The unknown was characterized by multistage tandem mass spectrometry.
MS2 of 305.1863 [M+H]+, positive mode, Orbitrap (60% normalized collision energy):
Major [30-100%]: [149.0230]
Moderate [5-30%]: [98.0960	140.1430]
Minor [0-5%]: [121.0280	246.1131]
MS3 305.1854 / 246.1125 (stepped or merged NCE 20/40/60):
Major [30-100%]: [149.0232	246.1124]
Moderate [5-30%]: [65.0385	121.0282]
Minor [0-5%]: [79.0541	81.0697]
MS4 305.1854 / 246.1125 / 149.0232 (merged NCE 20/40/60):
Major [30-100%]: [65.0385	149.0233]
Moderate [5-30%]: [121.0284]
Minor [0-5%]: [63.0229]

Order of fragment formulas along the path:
C17H25N2O3+, minus C3H9N gives C14H16NO3+, minus C6H11N gives C8H5O3+
1. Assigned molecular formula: C17H24N2O3
2. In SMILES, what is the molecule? CC(C)N1CCC(CNC(=O)c2ccc3c(c2)OCO3)CC1
